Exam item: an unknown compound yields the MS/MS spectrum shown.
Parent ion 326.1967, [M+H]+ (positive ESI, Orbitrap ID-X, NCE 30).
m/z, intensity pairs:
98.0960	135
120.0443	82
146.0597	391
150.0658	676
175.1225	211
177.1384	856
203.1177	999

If [M+H]+ is correct, the neutral compound is 326.1967 - 1.0073 = 325.1894 Da.
Accurate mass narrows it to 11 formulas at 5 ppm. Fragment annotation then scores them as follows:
C18H23N5O -2.6 ppm, 100%
C10H25ClFN9 -3.5 ppm, 100%
C11H28N5O4P +4.7 ppm, 34%
Rather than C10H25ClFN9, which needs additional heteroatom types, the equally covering C18H23N5O is selected (-2.6 ppm, RDBE 10).
Breaking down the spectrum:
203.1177 C12H15N2O+, loss of C6H9N3
177.1384 C11H17N2+, loss of C7H7N3O
175.1225 C11H15N2+, loss of C7H9N3O
150.0658 C7H8N3O+, loss of C11H16N2
146.0597 C9H8NO+, loss of C9H16N4
120.0443 C7H6NO+, loss of C11H18N4
98.0960 C6H12N+, loss of C12H12N4O
Structural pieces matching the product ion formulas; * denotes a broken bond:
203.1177 *C(=O)N1CCCCCC1c1ccncc1
177.1384 *N1CCCCCC1c1ccncc1
175.1225 *N1CCCCCC1c1ccncc1
150.0658 *C(=O)NCc1ccnc(C)n1
Pretty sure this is N-[(2-methylpyrimidin-4-yl)methyl]-2-(pyridin-4-yl)azepane-1-carboxamide, C18H23N5O, SMILES Cc1nccc(CNC(=O)N2CCCCCC2c2ccncc2)n1.
